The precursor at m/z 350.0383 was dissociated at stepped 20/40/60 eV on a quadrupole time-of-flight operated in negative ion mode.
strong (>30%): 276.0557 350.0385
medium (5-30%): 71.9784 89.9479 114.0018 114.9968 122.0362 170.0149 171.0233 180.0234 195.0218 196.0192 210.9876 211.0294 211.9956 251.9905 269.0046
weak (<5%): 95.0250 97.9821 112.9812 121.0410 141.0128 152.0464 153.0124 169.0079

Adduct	[M-H]-
Neutral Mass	351.0460
Precursor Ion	C13H12N5O3S2-
Fragments	211.9956 C7H6N3OS2-, 180.0234 C7H6N3OS-, 171.0233 C6H7N2O2S-
Formula	C13H13N5O3S2
Rdbe	10
Groups	amide, aniline nitrogen, thioether, furan
Smiles	Cc1cc(NC(=O)CSc2nnc(NCc3ccco3)s2)on1
